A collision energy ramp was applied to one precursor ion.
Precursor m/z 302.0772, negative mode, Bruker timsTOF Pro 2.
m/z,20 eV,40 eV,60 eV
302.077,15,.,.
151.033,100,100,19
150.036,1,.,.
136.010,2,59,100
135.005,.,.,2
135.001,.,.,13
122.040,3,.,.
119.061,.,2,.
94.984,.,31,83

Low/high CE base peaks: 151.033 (C7H7N2S-) / 136.010 (C6H4N2S-).
Adduct	[M-H]-
Fragments	151.033 C7H7N2S-, 136.010 C6H4N2S-, 135.001 C6H3N2S-
Formula	C15H14FN3OS
Smiles	Cc1nn(C)c2sc(C(=O)NCc3ccc(F)cc3)cc12
